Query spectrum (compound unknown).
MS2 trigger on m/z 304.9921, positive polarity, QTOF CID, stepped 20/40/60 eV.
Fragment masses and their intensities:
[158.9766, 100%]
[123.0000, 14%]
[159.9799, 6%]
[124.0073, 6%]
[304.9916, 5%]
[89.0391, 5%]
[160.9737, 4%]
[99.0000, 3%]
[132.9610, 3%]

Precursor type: [M+H]+. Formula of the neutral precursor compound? C11H10Cl2N2O2S. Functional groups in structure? benzene ring; imidazole; aryl chloride. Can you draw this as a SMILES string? CS(=O)(=O)c1nccn1Cc1cccc(Cl)c1Cl.
